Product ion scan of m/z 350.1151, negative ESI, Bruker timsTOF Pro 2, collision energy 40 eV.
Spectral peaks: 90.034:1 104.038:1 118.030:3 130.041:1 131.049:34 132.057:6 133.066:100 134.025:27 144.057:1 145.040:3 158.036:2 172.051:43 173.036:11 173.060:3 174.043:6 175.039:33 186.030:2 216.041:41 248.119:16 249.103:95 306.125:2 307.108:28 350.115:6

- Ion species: [M-H]-
- Theoretical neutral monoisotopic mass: 351.1219
- Looking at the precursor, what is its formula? C19H16N3O4-
- Write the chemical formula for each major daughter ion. 216.041 C10H6N3O3-; 172.051 C9H6N3O-; 133.066 C9H9O-; 132.057 C7H6N3-; 131.049 C9H7O-
- Give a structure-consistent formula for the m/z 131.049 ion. C9H7O-
- Neutral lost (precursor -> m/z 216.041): C9H10O
- What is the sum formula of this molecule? C19H17N3O4
- double_bond_equivalents: 13
- Which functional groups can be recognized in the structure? amide; benzene ring
- Putative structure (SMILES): O=C(COc1ccc2c(c1)CCC2)Nc1cccc(-c2noc(=O)[nH]2)c1
- Chemical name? 2-(2,3-dihydro-1H-inden-5-yloxy)-N-[3-(5-oxo-4,5-dihydro-1,2,4-oxadiazol-3-yl)phenyl]acetamide
